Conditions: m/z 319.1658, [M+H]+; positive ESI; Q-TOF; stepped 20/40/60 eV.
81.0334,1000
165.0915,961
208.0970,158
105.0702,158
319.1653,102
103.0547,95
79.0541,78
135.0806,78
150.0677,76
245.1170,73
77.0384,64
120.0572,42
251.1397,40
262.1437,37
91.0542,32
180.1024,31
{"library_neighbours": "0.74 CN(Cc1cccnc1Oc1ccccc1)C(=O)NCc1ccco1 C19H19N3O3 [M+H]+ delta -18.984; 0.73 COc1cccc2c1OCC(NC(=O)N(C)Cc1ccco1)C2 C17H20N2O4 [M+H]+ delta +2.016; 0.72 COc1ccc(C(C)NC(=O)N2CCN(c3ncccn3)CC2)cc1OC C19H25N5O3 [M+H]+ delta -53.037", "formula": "C17H22N2O4", "fragments": "208.0970 C11H14NO3+; 165.0915 C10H13O2+; 150.0677 C9H10O2+; 135.0806 C9H11O+; 105.0702 C8H9+; 103.0547 C8H7+; 81.0334 C5H5O+; 79.0541 C6H7+", "smiles": "C(=O)(NCCc1ccc(OC)cc1OC)N(C)Cc1ccco1"}
